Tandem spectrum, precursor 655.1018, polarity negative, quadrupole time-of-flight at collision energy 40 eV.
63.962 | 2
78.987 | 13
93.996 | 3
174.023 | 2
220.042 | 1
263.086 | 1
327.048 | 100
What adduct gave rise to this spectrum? [2M-H]-
Anyone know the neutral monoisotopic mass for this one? 328.0551
Which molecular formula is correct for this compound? C13H16N2O4S2
Give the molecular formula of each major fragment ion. 327.048 C13H15N2O4S2-, 93.996 CH4NO2S-, 78.987 CH3O2S-
Compound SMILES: Cc1ccc(CNC(=O)c2ccc(CNS(C)(=O)=O)o2)s1
